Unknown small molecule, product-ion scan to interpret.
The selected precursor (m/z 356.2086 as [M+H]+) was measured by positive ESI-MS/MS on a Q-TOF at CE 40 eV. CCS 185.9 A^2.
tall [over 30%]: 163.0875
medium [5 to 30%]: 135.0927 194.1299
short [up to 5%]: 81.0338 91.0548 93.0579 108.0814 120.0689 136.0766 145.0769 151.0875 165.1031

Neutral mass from [M+H]+: 356.2086 - 1.0073 = 355.2013 Da.
34 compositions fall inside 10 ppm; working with C19H25N5O2 (+1.4 ppm; RDBE 10).
Interpretation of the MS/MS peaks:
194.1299 C10H16N3O+, loss of C9H10N2O
163.0875 C9H11N2O+, loss of C10H15N3O
136.0766 C8H10NO+, loss of C11H16N4O
135.0927 C8H11N2+, loss of C11H15N3O2
120.0689 C7H8N2+, loss of C12H18N3O2
108.0814 C7H10N+, loss of C12H16N4O2
Match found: C19H25N5O2 / C(=O)(c1c(CC)ncnc1CC)N1CC2CCCC2(c2nnc(C)o2)C1
